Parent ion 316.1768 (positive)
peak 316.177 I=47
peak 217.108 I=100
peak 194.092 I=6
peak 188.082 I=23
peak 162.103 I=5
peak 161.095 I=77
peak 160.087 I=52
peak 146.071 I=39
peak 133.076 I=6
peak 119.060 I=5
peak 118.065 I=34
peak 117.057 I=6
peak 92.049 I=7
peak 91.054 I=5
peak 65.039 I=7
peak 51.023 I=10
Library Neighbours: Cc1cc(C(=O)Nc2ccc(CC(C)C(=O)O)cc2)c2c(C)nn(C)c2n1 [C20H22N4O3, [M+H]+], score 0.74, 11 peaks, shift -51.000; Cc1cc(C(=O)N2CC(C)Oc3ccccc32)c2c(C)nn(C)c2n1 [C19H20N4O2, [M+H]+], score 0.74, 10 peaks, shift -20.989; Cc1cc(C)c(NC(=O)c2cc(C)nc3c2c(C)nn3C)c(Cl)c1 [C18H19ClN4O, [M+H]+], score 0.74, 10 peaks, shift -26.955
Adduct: [M+H]+
Formula: C16H21N5O2
Fragments: 217.108 C11H13N4O+; 161.095 C9H11N3+; 160.087 C9H10N3+
Rdbe: 9
Groups: amide, lactam, pyridine, piperazine, pyrazole
Smiles: Cc1cc(C(=O)N2CC(=O)NCC2(C)C)c2c(C)nn(C)c2n1
Instrument: Orbitrap ID-X, MSn scans merged into one pseudo-MS2
Collision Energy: merged NCE 20/40/45/60
